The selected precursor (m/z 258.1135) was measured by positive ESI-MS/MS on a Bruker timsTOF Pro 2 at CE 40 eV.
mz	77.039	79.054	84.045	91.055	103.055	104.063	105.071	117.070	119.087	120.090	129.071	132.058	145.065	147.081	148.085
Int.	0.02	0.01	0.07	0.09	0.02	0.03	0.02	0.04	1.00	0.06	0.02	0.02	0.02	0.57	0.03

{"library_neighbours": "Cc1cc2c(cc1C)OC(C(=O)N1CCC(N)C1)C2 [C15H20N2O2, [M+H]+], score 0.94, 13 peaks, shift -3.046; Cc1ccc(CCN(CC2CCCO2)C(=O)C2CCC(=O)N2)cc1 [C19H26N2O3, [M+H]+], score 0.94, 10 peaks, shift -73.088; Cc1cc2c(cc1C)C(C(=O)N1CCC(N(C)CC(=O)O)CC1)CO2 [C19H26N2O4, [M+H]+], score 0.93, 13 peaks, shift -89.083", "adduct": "[M+H-NH3]+", "formula": "C15H18N2O3", "fragments": "147.081 C10H11O+, 119.087 C9H11+, 91.055 C7H7+", "diagnostic_ions": "91.055 = benzyl/tropylium", "smiles": "Cc1cc2c(cc1C)C(C(=O)NC1(C(N)=O)CC1)CO2", "name": "N-(1-carbamoylcyclopropyl)-5,6-dimethyl-2,3-dihydro-1-benzofuran-3-carboxamide"}
